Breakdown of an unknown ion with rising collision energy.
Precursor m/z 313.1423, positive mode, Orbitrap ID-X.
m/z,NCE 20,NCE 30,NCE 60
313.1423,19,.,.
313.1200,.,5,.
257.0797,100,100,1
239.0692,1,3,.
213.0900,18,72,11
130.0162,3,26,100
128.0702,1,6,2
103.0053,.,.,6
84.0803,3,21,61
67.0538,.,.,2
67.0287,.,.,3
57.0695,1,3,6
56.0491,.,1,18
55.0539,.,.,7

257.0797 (C10H14ClN4O2+) is most intense at low collision energy but is overtaken by 130.0162 (C4H5ClN3+) at high collision energy.
1. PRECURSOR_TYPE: [M+H]+
2. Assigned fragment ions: 257.0797 C10H14ClN4O2+; 213.0900 C9H14ClN4+; 130.0162 C4H5ClN3+; 84.0803 C5H10N+; 56.0491 C3H6N+
3. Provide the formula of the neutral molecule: C14H21ClN4O2
4. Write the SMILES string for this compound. CC(C)(C)OC(=O)N1CCC(Nc2cc(Cl)ncn2)CC1
